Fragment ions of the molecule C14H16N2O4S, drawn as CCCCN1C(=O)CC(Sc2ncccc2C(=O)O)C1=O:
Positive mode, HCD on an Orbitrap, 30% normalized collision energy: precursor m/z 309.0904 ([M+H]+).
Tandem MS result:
Major, over 30%: [138.001 [C6H4NOS+] 154.086 [C8H12NO2+] 156.011 [C6H6NO2S+]]
Moderate, 5 to 30%: [98.024 [C4H4NO2+] 208.006 [C9H6NO3S+] 291.080 [C14H15N2O3S+]]
Minor, up to 5%: [164.016 [C8H6NOS+] 217.007 [C10H5N2O2S+]]
